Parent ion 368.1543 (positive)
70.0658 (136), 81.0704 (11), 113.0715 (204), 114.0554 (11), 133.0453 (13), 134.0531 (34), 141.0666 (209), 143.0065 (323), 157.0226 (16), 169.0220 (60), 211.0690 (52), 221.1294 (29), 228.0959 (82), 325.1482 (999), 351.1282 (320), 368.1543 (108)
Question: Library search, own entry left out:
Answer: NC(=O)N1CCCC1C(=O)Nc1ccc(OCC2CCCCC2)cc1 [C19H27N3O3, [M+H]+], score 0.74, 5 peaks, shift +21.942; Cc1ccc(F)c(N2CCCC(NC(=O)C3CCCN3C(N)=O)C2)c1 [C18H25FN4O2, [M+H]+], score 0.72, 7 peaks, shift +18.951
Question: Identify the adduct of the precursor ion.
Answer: [M+H]+
Question: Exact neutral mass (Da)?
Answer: 367.1463
Question: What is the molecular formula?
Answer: C18H23ClFN3O2
Question: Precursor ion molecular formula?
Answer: C18H24ClFN3O2+
Question: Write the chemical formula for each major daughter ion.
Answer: 351.1282 C18H21ClFN2O2+; 325.1482 C17H23ClFN2O+; 143.0065 C7H5ClF+; 141.0666 C6H9N2O2+; 113.0715 C5H9N2O+
Question: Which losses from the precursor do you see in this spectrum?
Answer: H3N (ammonia) to 351.1282; CHNO (isocyanic acid) to 325.1482
Question: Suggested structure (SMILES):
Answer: NC(=O)N1CCCC1C(=O)NCC1(c2cccc(Cl)c2F)CCCC1
Question: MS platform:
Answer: Bruker timsTOF Pro 2
Question: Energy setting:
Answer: stepped 20/40/60 eV
Question: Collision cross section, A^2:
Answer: 180.2
